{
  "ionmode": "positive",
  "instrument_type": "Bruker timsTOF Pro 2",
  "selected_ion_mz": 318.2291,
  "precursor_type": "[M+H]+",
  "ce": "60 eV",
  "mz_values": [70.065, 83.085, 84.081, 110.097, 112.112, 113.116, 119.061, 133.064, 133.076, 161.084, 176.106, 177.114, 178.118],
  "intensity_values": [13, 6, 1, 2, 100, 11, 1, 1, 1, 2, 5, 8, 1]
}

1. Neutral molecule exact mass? 317.2216
2. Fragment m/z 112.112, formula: C7H14N+
3. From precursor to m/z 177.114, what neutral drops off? C8H15NO
4. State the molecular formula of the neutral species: C17H27N5O
5. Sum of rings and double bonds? 7
6. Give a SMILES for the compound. CN(C)c1cc2c(nn1)CCN(C(=O)CN1CCC(C)(C)C1)C2
